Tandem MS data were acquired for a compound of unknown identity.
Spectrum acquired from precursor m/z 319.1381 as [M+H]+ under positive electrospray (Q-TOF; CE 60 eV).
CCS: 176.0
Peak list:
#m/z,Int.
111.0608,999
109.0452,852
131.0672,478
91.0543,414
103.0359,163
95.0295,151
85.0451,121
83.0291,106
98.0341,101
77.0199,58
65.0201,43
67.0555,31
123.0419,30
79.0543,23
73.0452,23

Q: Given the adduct [M+H]+, what is the neutral mass? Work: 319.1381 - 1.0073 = 318.1308 Da.
Taking C13H17F3N4O2 from the 48 candidates at 10 ppm (+1.5 ppm error, RDBE 6).
Assign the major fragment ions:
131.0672 C7H9F2+, loss of C6H9FN4O2
111.0608 C7H8F+, loss of C6H10F2N4O2
109.0452 C7H6F+, loss of C6H12F2N4O2
103.0359 C5H5F2+, loss of C8H13FN4O2
98.0341 C3H4N3O+, loss of C10H14F3NO
91.0543 C7H7+, loss of C6H11F3N4O2
85.0451 C5H6F+, loss of C8H12F2N4O2
83.0291 C5H4F+, loss of C8H14F2N4O2
77.0199 C3H3F2+, loss of C10H15FN4O2
Verdict: 7-[4-(trifluoromethyl)cyclohexanecarbonyl]-2H,3H,5H,6H,7H,8H-[1,2,4]triazolo[4,3-a]pyrazin-3-one, formula C13H17F3N4O2, SMILES O=C(C1CCC(C(F)(F)F)CC1)N1CCn2c(n[nH]c2=O)C1.
